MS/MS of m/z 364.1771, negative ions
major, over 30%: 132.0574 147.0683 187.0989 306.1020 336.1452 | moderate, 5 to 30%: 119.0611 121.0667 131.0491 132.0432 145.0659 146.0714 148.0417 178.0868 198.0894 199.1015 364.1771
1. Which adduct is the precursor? [M-H]-
2. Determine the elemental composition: C20H23N5O2
3. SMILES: CCOc1cccc(C(=O)N2CCC(Nc3ccc4nc(C)cn4n3)C2)c1
4. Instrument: Bruker timsTOF Pro 2
5. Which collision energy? 40 eV
6. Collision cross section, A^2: 206.4
